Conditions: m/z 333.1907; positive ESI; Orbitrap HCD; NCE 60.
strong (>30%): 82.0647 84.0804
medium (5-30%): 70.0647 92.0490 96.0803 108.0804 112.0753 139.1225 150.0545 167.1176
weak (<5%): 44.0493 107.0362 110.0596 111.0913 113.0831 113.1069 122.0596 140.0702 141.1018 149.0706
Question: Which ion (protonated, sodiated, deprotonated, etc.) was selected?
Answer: [M+H]+
Question: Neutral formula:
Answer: C17H24N4O3
Question: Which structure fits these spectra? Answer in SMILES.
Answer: COc1cncc(C(=O)NC2CN(C3CCCN(C)C3=O)C2)c1C
